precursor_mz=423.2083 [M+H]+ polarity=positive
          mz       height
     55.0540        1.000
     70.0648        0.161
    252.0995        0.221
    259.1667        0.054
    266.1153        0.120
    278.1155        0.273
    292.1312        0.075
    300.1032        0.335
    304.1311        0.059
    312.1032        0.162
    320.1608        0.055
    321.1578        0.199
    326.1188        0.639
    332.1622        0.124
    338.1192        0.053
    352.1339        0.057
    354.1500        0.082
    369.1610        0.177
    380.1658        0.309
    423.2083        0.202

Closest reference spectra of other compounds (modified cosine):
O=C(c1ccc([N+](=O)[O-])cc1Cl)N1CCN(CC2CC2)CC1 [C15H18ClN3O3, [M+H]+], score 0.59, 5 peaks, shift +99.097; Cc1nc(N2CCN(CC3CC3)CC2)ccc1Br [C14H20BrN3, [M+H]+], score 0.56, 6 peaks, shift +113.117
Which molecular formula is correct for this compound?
C21H26N8S
What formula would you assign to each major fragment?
380.1658 C19H22N7S+; 326.1188 C15H16N7S+; 55.0540 C4H7+
Class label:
Diazinanes / Piperazines
Which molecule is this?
KHK-IN-1
Structure, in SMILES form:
CSc1ccccc1Nc1nc(N2CCNCC2)nc2c(NCC3CC3)ncnc12
Instrument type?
Orbitrap ID-X
Collision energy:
45% (normalized)
